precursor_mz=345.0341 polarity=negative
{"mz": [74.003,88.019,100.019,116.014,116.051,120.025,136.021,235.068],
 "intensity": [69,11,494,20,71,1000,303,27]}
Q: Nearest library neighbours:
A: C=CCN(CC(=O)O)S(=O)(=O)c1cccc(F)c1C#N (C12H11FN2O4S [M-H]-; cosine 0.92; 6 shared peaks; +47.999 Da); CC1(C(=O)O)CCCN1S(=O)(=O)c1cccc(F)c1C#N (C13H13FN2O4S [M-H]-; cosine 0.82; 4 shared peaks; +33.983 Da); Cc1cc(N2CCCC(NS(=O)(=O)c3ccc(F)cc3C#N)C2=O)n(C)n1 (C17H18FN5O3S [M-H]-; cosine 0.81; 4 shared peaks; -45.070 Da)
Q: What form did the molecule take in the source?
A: [M-H]-
Q: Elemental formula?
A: C16H11FN2O4S
Q: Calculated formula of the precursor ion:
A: C16H10FN2O4S-
Q: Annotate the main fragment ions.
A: 120.025 C7H3FN-; 116.051 C8H6N-; 100.019 C7H2N-
Q: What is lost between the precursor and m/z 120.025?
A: C9H7NO4S
Q: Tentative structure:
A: N#Cc1ccc(S(=O)(=O)N2c3ccccc3CC2C(=O)O)cc1F
Q: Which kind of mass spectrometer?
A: Bruker timsTOF Pro 2
Q: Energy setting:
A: 60 eV
Q: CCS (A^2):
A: 173.0
